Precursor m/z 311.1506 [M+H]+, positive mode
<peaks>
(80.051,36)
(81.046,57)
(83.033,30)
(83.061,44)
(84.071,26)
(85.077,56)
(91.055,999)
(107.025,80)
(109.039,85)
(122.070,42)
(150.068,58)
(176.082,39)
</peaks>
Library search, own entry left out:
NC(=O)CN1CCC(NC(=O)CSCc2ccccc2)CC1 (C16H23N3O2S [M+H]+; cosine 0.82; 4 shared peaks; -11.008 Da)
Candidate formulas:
C17H18N4O2 (+1.1 ppm), C12H21F3N4S (-1.9 ppm), C11H24Cl2N6 (-2.0 ppm), C10H23FN6S2 (+7.6 ppm), C13H14N10 (+9.8 ppm); 32 CHNOPSFCl formulas within 10 ppm
Chemical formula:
C17H18N4O2
What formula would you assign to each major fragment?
150.068 C7H8N3O+, 122.070 C6H8N3+, 109.039 C5H5N2O+, 107.025 C5H3N2O+, 91.055 C7H7+, 85.077 C4H9N2+, 83.061 C4H7N2+, 81.046 C4H5N2+
Write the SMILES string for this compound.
O=C(Cc1ccccc1)N1CCN(C(=O)c2ccnnc2)CC1
Which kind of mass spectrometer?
Bruker timsTOF Pro 2
Energy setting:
60 eV
Collision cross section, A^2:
165.0
